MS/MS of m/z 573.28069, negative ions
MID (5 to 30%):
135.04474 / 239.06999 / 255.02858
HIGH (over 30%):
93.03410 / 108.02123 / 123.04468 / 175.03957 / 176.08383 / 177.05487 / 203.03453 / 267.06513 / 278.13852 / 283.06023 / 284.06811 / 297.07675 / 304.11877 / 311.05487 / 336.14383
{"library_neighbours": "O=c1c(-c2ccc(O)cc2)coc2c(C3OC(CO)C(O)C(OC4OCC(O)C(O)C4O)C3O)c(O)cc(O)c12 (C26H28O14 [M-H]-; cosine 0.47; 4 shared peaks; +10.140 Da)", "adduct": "[M-H]-", "formula": "C30H42N2O9", "class": "Benzophenones", "smiles": "CCc1c(O)cc(O)c(C(=O)c2ccc(OCCN3CCOCC3)c(OC)c2)c1CC(=O)N(CCOC)CCOC", "instrument": "Orbitrap ID-X", "collision_energy": "60% (normalized)"}
